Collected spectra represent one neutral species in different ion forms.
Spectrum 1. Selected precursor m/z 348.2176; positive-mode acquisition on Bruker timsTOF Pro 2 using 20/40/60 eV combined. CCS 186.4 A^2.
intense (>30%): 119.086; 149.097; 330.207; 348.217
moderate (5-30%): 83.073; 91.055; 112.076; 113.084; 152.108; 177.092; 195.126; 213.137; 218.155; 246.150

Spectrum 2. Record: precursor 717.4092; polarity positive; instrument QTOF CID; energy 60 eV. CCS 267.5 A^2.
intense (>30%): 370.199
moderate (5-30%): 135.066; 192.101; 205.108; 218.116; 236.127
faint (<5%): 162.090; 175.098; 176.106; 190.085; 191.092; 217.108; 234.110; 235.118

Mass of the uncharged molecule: 347.2103 from 348.2176 as [M+H]+, 347.2100 from 717.4092 as [2M+Na]+.
FORMULA: C20H29NO4
FRAGMENTS: from the [2M+Na]+ precursor, 370.199 C20H29NNaO4+; 236.127 C11H19NNaO3+; 218.116 C11H17NNaO2+; 192.101 C11H14NO2+; 162.090 C8H13NNaO+
SMILES: Cc1cc(C)c(OCC(=O)N2CCCC2C2COCCC2O)c(C)c1
